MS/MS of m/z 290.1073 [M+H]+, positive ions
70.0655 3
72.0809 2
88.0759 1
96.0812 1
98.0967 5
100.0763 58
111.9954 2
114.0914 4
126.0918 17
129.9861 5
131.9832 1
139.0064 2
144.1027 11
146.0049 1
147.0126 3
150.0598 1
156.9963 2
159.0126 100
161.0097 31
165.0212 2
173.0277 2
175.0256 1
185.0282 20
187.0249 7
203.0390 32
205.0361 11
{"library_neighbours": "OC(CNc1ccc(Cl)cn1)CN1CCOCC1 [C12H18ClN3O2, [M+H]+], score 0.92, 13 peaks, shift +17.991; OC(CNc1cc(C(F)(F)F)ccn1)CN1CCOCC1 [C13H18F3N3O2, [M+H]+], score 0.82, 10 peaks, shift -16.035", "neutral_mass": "289.0993", "formula": "C12H17ClFN3O2", "smiles": "OC(CNc1ncc(Cl)cc1F)CN1CCOCC1", "instrument": "Bruker timsTOF Pro 2", "collision_energy": "40 eV", "ccs": "162.3"}
